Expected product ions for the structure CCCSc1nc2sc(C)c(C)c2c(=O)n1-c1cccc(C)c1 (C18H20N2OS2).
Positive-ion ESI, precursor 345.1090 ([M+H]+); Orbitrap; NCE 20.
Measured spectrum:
{"peakList": [[269.0742,134,"C15H13N2OS+"],[303.0616,67,"C15H15N2OS2+"],[345.1083,1000,"C18H21N2OS2+"]]}
